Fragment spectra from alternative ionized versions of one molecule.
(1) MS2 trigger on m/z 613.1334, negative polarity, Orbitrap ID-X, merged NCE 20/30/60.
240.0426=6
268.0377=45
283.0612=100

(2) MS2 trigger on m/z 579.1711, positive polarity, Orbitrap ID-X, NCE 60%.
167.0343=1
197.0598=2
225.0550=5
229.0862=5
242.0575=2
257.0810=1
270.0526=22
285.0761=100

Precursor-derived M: 578.1640 from 613.1334 as [M+Cl]-; 578.1638 from 579.1711 as [M+H]+.
{"formula": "C27H30O14", "fragments": "from the [M+H]+ precursor, 285.0761 C16H13O5+; 270.0526 C15H10O5+; 225.0550 C14H9O3+", "class": "Phenylpropanoids and polyketides / Isoflavonoids", "smiles": "COc1cc2c(=O)c(-c3ccc(O)cc3)coc2cc1OC1OC(COC2OCC(O)C(O)C2O)C(O)C(O)C1O", "name": "6''-O-xylosyl-glycitin"}
